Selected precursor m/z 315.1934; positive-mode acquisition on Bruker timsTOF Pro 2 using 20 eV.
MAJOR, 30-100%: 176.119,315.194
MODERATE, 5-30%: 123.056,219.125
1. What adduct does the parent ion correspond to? [M+H]+
2. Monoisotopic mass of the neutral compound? 314.1855
3. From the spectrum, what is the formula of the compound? C16H22N6O
4. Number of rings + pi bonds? 9
5. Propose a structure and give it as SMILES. Cc1nn(C)cc1C(=O)N1CCCC1c1ccc(N(C)C)nn1
